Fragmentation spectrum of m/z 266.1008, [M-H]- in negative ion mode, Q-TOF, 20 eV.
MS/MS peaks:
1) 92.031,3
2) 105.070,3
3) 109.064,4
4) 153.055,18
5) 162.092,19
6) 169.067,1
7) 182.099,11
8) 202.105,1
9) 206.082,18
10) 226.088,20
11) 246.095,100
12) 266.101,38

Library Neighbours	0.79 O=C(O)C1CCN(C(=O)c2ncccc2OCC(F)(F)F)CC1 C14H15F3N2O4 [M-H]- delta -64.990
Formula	C11H16F3NO3
Neutral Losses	FH (hydrogen fluoride) to 246.095
Smiles	C(F)(F)(F)CN(C)C(=O)C1CCCC(C(=O)O)C1
Name	3-[methyl(2,2,2-trifluoroethyl)carbamoyl]cyclohexane-1-carboxylic acid
